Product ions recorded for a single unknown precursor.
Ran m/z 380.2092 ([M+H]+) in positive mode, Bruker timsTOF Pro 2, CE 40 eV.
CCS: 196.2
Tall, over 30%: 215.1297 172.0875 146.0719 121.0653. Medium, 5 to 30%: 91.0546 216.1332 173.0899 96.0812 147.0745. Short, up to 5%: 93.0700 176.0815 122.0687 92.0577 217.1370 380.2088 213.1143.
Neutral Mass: 379.2008
Precursor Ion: C21H26N5O2+
Fragments: 215.1297 C12H15N4+, 172.0875 C10H10N3+, 146.0719 C8H8N3+, 121.0653 C8H9O+, 96.0812 C6H10N+, 93.0700 C7H9+, 91.0546 C7H7+
Diagnostic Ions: 91.0546 = benzyl/tropylium
Formula: C21H25N5O2
Rdbe: 12
Groups: amide; methoxy; tertiary amine; benzene ring; pyridine; piperidine
Smiles: n1nc(C2CCCN(CC(=O)NCc3ccccc3OC)C2)n2ccccc12
Name: N-[(2-methoxyphenyl)methyl]-2-(3-{[1,2,4]triazolo[4,3-a]pyridin-3-yl}piperidin-1-yl)acetamide
